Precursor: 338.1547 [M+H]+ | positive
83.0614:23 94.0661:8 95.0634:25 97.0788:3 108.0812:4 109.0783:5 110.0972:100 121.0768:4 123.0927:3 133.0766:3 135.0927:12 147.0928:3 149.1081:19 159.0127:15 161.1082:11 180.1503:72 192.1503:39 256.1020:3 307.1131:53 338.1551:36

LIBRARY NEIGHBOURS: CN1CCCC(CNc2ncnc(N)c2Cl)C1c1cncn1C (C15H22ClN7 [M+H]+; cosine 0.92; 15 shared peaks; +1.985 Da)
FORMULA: C16H21ClFN5
NEUTRAL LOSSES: CH5N (methylamine) to 307.1131
SMILES: CN1CCCC(CNc2ncc(Cl)cc2F)C1c1cncn1C
INSTRUMENT: Bruker timsTOF Pro 2
COLLISION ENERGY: 20/40/60 eV combined
CCS: 178.5
